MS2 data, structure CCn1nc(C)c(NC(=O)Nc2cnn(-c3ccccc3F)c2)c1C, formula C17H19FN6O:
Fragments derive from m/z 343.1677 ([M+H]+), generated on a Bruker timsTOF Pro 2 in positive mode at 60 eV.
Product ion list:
mz,intensity,formula
69.0462,5,C3H5N2+
95.0613,25,
96.0686,10,
97.0416,6,
110.0723,9,
111.0563,4,
121.0404,15,C6H5N2O+
122.0413,10,
123.0433,9,
124.0566,11,
134.0408,4,
136.0515,4,C6H6N3O+
137.0594,4,
138.0670,100,C6H8N3O+
149.0517,3,
166.0981,37,C8H12N3O+
